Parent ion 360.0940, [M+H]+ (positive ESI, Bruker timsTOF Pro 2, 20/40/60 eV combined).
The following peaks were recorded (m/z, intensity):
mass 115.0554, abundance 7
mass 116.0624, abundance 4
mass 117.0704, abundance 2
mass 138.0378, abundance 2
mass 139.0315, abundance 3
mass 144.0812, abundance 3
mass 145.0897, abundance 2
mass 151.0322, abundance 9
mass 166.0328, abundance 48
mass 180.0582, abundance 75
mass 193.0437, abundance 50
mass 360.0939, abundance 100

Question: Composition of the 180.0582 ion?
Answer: C10H11ClN+
Question: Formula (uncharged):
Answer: C18H18ClN3OS
Question: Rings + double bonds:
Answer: 11
Question: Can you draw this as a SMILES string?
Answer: Cc1sc2nc(CN3CCc4c(Cl)cccc4C3)[nH]c(=O)c2c1C
